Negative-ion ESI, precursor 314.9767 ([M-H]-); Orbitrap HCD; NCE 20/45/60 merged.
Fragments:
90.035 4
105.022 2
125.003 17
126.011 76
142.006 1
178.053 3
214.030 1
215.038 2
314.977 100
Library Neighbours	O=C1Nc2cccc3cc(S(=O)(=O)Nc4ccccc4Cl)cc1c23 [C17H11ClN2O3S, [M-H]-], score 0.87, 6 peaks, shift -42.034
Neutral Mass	315.9840
Formula	C12H10Cl2N2O2S
Smiles	Nc1cc(S(=O)(=O)Nc2ccccc2Cl)ccc1Cl
